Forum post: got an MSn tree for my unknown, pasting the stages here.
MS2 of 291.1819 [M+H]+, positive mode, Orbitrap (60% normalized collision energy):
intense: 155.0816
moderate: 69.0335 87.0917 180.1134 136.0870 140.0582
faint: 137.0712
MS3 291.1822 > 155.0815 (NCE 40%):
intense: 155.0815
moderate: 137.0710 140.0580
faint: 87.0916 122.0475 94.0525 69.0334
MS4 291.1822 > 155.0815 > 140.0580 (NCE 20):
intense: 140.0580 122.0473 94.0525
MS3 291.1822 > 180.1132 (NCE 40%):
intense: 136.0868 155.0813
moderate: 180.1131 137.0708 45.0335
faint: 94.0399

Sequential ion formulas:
C15H23N4O2+ -(C8H12N2)-> C7H11N2O2+ -(CH3)-> C6H8N2O2+
C15H23N4O2+ -(C6H9NO)-> C9H14N3O+
Formula: C15H22N4O2
Smiles: CC(C)c1cc(C(=O)N2CCN(C(=O)C3CC3)CC2)n[nH]1
